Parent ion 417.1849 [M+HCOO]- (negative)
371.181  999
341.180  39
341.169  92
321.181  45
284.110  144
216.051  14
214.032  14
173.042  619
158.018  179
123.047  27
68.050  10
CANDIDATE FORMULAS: C13H32N4O4S2 (+0.5 ppm), C18H26F2N2O4 (+1.7 ppm), C12H28N4O9 (+2.9 ppm), C11H23F3N8O3 (+5.8 ppm); 72 CHNOPSFCl formulas within 10 ppm
FORMULA: C18H26F2N2O4
SMILES: COc1cc(C(=O)NCC(C(C)C)N2CCOCC2)ccc1OC(F)F
INSTRUMENT: Bruker timsTOF Pro 2
COLLISION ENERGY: 40 eV
CCS: 197.6
